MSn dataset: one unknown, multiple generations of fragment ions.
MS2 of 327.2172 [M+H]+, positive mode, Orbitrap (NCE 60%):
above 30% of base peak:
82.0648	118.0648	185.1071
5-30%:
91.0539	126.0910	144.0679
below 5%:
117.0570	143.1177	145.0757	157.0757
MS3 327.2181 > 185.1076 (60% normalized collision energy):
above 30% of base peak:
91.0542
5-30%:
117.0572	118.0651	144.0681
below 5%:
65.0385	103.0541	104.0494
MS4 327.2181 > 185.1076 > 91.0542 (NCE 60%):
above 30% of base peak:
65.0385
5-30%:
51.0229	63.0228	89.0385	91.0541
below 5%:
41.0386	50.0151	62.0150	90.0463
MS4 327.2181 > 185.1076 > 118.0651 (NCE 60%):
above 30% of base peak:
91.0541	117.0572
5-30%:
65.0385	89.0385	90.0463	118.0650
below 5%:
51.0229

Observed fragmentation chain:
C19H27N4O+ -(C7H14N2O)-> C12H13N2+ -(C5H6N2)-> C7H7+
1. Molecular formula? C19H26N4O
2. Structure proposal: C(C)C(NC(=O)CCC1CCNC1)c1ncc(-c2ccccc2)[nH]1
